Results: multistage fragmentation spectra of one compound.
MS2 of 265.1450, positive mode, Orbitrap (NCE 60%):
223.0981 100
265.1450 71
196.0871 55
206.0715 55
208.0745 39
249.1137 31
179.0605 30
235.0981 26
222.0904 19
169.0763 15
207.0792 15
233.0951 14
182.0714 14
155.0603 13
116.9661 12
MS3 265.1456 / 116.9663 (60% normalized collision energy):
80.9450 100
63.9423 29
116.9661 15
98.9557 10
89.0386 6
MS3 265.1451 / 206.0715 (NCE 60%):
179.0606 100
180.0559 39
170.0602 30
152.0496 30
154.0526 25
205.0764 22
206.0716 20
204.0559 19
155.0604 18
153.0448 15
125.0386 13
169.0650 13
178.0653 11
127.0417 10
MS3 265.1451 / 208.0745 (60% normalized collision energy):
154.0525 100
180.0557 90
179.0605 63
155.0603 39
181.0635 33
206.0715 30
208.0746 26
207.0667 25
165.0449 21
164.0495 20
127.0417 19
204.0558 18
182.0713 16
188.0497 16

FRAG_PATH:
C16H17N4+, minus C3H9N gives C13H8N3+
C16H17N4+, minus C4H9 gives C12H8N4+
ADDUCT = [M+H]+
FORMULA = C16H16N4
SMILES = CC1CCc2nc(N)c(C#N)c(-c3cccnc3)c2C1
